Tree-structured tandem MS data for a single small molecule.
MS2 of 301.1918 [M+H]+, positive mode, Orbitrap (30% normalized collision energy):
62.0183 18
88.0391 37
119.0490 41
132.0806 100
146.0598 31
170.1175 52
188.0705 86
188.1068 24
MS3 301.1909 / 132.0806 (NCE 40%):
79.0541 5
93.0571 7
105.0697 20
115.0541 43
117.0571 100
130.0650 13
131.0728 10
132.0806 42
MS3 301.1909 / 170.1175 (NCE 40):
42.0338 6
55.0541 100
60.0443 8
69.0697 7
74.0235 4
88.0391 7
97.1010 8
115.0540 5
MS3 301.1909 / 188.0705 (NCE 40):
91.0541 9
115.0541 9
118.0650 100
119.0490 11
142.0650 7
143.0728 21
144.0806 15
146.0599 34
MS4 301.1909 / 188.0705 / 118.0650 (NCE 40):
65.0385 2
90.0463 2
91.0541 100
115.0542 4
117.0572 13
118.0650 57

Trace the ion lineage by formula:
C18H25N2O2+, minus C9H15NO2 gives C9H10N+
C18H25N2O2+, minus C9H9N gives C9H16NO2+
C18H25N2O2+, minus C7H15N gives C11H10NO2+, minus C3H2O2 gives C8H8N+
Question: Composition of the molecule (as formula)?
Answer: C18H24N2O2
Question: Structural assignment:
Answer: O=C(O)C(Cc1c[nH]c2ccccc12)NCC1CCCCC1
Question: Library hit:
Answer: N-(cyclohexylmethyl)tryptophan
